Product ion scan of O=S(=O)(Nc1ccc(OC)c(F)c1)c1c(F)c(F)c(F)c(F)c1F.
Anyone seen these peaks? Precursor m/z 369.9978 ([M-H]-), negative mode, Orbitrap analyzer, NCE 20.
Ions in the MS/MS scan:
s (> 30 %): 166.9925, 291.0115, 354.9729 [C12H3F6NO3S-], 369.9963 [C13H6F6NO3S-] | m (5–30 %): 271.0055, 306.0349, 334.9668 [C12H2F5NO3S-], 349.9903 [C13H5F5NO3S-]
